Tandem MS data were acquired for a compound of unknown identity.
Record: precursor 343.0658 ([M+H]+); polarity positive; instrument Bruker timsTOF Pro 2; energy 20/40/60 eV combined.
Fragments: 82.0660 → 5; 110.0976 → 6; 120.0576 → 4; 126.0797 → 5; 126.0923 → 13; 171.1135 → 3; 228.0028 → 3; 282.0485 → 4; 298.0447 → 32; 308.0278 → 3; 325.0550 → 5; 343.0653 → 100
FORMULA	C14H19BrN2O3
NAME	1-[2-(2-bromophenoxy)ethyl]-3-hydroxypiperidine-3-carboxamide
SMILES	c1(Br)ccccc1OCCN1CCCC(O)(C(N)=O)C1
